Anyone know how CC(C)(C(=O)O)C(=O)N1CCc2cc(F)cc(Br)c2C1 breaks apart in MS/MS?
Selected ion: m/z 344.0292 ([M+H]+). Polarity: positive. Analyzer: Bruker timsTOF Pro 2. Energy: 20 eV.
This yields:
mass_to_charge <- c(87.0446, 227.9824, 229.9982, 255.9772, 270.0295, 298.0250, 326.0195, 344.0301)
int <- c(4, 45, 10, 58, 3, 8, 100, 25)
ion <- c("C4H7O2+", "C9H8BrFN+", "C9H10BrFN+", "C10H8BrFNO+", "C12H14BrFN+", "C13H14BrFNO+", "C14H14BrFNO2+", "C14H16BrFNO3+")
CCS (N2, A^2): 162.1
